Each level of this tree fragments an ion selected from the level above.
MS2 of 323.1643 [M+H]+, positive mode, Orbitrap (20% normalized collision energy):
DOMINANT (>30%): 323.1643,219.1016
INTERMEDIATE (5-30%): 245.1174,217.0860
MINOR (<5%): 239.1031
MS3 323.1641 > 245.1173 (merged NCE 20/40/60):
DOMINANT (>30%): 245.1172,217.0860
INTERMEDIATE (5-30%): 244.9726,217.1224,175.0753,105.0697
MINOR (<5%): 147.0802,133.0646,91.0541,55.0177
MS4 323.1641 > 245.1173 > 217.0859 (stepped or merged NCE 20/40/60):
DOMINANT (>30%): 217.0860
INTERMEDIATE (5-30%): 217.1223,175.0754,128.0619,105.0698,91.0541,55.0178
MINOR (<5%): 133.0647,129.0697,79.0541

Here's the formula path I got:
C21H23O3+ -(C6H6)-> C15H17O3+ -(C2H4)-> C13H13O3+
Which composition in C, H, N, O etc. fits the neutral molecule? C21H22O3. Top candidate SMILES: C12=C(C(=O)CCC1)C(CCc1ccccc1)C1=C(CCCC1=O)O2.
